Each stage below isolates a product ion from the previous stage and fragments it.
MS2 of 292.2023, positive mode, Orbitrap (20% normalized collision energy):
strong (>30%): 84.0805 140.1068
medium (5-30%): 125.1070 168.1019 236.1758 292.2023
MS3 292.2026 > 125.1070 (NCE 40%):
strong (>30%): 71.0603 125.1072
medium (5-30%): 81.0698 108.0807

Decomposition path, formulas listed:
C16H26N3O2+ -(C9H13NO2)-> C7H13N2+
How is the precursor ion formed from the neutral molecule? [M+H]+. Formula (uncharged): C16H25N3O2. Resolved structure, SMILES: CCC(=O)N1CCCCC1c1nc(C2CCCCC2)no1.
